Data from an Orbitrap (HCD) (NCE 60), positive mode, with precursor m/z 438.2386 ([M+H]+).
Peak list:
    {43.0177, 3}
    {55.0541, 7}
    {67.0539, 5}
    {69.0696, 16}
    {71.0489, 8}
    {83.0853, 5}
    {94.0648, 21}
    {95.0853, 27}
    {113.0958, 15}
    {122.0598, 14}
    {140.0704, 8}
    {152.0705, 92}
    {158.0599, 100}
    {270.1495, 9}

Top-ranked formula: C25H31N3O4. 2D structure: O(C)c1cc(C)[nH]c(=O)c1CNC(=O)c1c(C)n(C(C)C2CCOCC2)c2ccccc12.
